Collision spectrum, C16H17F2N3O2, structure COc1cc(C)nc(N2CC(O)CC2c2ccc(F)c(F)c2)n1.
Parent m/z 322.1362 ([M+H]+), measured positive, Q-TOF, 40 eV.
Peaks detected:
# weak, 0-5%
95.0609 [C5H7N2+]; 99.0556; 109.0398 [C5H5N2O+]; 125.0712 [C6H9N2O+]; 138.0669; 164.0437; 190.0979 [C10H12N3O+]
# medium, 5-30%
84.0447 [C4H6NO+]; 123.0556 [C6H7N2O+]; 124.0634 [C6H8N2O+]; 140.0823 [C6H10N3O+]; 145.0453 [C10H6F+]; 150.0667 [C7H8N3O+]; 152.0820 [C7H10N3O+]; 153.0899; 162.0667 [C8H8N3O+]; 165.0510 [C10H7F2+]; 177.0903; 304.1262 [C16H16F2N3O+]
# strong, 30-100%
182.0930 [C8H12N3O2+]
Collision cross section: 168.5
